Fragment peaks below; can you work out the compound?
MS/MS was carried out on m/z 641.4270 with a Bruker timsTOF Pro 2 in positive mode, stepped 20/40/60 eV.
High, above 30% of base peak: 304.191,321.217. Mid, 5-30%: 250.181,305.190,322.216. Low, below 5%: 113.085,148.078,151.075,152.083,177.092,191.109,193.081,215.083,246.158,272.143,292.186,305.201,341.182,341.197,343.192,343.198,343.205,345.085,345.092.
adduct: [2M+H]+
formula: C18H28N2O3
smiles: COc1ccc(CCC2CCCCN2C(=O)CCN)cc1OC
